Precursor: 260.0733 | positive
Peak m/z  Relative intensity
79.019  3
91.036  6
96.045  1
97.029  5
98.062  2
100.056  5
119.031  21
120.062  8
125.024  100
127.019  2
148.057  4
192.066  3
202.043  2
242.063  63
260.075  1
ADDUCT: [M+H]+
NEUTRAL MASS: 259.0656
FORMULA: C11H11F2NO4
FRAGMENTS: 242.063 C11H10F2NO3+, 125.024 C6H5O3+, 120.062 C5H8F2N+, 119.031 C5H5F2O+, 91.036 C4H5F2+
SMILES: C1(C)(C(=O)NCc2ccc(C(=O)O)o2)CC1(F)F
INSTRUMENT: Bruker timsTOF Pro 2
COLLISION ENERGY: 20 eV
CCS: 158.8
